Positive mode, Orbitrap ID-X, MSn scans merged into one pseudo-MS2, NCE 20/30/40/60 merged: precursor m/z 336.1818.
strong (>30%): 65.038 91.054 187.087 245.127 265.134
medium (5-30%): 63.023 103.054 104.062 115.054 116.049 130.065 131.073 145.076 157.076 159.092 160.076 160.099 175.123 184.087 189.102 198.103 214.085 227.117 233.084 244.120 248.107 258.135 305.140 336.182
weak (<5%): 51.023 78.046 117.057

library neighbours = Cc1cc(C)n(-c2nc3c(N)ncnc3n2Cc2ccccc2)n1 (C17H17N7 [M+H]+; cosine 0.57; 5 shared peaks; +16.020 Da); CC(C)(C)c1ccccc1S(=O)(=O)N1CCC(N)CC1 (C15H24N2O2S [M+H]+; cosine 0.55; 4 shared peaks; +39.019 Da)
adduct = [M+H]+
candidate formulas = C19H21N5O (-0.3 ppm), C15H26FNO6 (+0.3 ppm), C13H26ClF4N3 (-1.8 ppm), C18H25NO5 (+3.7 ppm); 13 CHNOPSFCl formulas within 5 ppm
formula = C19H21N5O
fragments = 245.127 C12H15N5O+, 131.073 C9H9N+, 91.054 C7H7+
diagnostic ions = 91.054 = benzyl/tropylium
smiles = Cc1ccc(Nc2n[nH]nc2C(=O)N(C)Cc2ccccc2)cc1C
name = N-benzyl-5-((3,4-dimethylphenyl)amino)-N-methyl-1H-1,2,3-triazole-4-carboxamide
